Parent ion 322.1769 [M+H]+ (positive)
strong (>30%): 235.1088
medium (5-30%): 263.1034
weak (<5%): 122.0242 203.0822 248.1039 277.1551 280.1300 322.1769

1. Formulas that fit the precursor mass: C16H23N3O4 (+2.4 ppm), C15H28ClNO4 (-3.3 ppm), C16H23F4NO (-6.1 ppm), C17H24FN3S (+6.6 ppm); 25 CHNOPSFCl formulas within 10 ppm
2. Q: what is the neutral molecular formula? C16H23N3O4
3. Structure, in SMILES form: COCC1(C(N)=O)CCCN1C(=O)c1ccnc(OC(C)C)c1
4. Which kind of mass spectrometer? Bruker timsTOF Pro 2
5. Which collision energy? 20 eV
6. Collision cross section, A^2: 178.1
